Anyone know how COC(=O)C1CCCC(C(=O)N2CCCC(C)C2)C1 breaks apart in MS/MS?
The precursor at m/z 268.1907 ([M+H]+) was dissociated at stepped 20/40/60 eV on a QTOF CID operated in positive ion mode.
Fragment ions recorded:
- STRONG (over 30%): 126.092; 208.170; 236.165
- MEDIUM (5 to 30%): 81.070; 83.086; 84.082; 100.113; 268.191
CCS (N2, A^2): 161.8
